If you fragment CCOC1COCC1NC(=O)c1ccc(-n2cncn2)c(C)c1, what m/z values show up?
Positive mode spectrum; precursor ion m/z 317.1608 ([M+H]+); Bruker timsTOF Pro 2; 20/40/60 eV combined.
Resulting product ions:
89.039:3 118.053:2 131.061:7 133.076:4 159.075:26 173.095:3 186.075:4 203.093:7 215.093:2 229.109:3 243.125:2 245.104:3 271.119:3 289.130:3 317.161:100
Collision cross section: 193.4
